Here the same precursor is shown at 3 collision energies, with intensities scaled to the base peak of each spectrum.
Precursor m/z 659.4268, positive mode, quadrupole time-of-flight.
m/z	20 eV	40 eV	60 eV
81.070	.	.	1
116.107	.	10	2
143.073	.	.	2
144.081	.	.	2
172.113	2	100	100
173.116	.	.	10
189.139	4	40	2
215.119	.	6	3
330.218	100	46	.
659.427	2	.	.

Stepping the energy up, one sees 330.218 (C19H28N3O2+) lose its lead to 172.113 (C12H14N+).
1. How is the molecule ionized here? [2M+H]+
2. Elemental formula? C19H27N3O2
3. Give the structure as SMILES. CCc1cccc2c(CCNC(=O)NC3CCC(O)CC3)c[nH]c12
